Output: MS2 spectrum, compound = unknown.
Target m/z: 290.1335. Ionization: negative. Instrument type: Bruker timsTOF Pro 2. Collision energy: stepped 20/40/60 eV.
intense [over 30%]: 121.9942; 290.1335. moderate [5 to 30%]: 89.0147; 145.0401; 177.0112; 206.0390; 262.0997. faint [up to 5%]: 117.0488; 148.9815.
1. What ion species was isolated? [M-H]-
2. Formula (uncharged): C15H21N3OS
3. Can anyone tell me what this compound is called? N-(3-cyanothiophen-2-yl)-3-[cyclopropyl(2-methylpropyl)amino]propanamide
4. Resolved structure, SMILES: CC(C)CN(CCC(=O)Nc1sccc1C#N)C1CC1
